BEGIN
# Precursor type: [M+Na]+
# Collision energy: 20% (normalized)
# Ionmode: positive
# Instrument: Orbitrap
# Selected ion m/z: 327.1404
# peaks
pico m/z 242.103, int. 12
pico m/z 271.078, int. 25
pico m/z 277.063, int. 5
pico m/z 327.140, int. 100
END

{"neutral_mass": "304.1511", "formula": "C13H19F3N4O", "fragments": "271.078 C9H11F3N4NaO+", "neutral_losses": "C4H8 (butene) to 271.078", "smiles": "CC(C)(C)n1cc(C(=O)N(CC(F)(F)F)C2CCC2)nn1"}
